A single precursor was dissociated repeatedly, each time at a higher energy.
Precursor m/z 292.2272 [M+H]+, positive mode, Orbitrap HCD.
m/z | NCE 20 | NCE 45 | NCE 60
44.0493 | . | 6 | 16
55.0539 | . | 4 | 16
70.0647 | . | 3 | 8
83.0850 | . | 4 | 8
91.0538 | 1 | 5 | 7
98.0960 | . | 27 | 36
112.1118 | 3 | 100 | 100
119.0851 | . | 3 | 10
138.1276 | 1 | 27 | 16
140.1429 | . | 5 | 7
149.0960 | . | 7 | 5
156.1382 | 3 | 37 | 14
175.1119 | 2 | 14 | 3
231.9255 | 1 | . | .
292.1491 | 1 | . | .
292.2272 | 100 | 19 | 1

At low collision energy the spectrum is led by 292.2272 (C18H30NO2+); at high energy, 112.1118 (C7H14N+) takes over.
Q: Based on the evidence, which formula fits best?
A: C18H29NO2
Q: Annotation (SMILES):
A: Cc1cc(C)c(C)c(OCC(O)CN2CCCCC2C)c1
